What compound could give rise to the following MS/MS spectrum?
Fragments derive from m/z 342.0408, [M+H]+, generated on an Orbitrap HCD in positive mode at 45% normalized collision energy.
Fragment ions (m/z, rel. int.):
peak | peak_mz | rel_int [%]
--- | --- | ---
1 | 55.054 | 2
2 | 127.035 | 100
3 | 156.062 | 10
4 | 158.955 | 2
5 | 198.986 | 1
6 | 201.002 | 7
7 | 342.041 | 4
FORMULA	C14H14BrF2N3
SMILES	Fc1ccc(CN2CC(Cn3cc(Br)cn3)C2)cc1F
